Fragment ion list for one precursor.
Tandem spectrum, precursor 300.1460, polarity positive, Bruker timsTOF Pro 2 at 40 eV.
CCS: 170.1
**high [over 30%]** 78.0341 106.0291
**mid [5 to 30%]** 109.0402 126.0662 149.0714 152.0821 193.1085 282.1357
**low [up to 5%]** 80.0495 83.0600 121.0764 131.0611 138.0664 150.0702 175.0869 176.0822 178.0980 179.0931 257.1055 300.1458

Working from [M+H]+: M = 300.1460 - 1.0073 = 299.1387 Da.
At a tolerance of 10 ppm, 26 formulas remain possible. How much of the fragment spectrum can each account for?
C15H17N5O2 +1.7 ppm, 98%
C12H18FN5O3 -2.2 ppm, 100%
C13H22N3O3P -3.9 ppm, 100%
On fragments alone C15H17N5O2 and C12H18FN5O3 are a draw. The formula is C15H17N5O2 (+1.7 ppm, RDBE 10).
Observed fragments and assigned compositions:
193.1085 C9H13N4O+, loss of C6H5NO
152.0821 C7H10N3O+, loss of C8H8N2O
149.0714 C8H9N2O+, loss of C7H9N3O
126.0662 C5H8N3O+, loss of C10H10N2O
109.0402 C5H5N2O+, loss of C10H13N3O
106.0291 C6H4NO+, loss of C9H14N4O
78.0341 C5H4N+, loss of C10H14N4O2
Matched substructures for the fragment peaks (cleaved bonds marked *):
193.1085 *N1CCN(c2nccc(OC)n2)CC1
126.0662 *N(*)c1nccc(OC)n1
109.0402 *c1nccc(OC)n1
106.0291 *C(=O)c1ccncc1
We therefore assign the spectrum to COc1ccnc(N2CCN(C(=O)c3ccncc3)CC2)n1, a compound of formula C15H17N5O2.
